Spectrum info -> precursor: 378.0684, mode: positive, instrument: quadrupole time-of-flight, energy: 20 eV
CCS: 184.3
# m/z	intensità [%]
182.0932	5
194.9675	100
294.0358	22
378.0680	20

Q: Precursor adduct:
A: [M+H]+
Q: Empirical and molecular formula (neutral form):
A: C17H16ClN3O3S
Q: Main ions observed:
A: 294.0358 C14H13ClNO2S+; 194.9675 C9H4ClOS+; 182.0932 C8H12N3O2+
Q: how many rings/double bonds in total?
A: 11
Q: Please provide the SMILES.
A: COC1CC(c2nnc(C)o2)N(C(=O)c2sc3ccccc3c2Cl)C1
